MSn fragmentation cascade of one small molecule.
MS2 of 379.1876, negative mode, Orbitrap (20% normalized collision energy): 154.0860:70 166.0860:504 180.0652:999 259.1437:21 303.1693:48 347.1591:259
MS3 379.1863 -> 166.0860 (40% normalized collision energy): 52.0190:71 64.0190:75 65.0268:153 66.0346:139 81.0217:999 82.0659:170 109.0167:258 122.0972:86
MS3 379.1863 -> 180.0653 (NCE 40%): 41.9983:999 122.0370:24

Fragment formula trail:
C19H27N2O6- -(C10H17NO3)-> C9H10NO3-
{"adduct": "[M-H]-", "formula": "C19H28N2O6", "smiles": "COC(=O)C(CC(C)C)NC(=O)CCNC(=O)c1ccc(OC)c(OC)c1"}
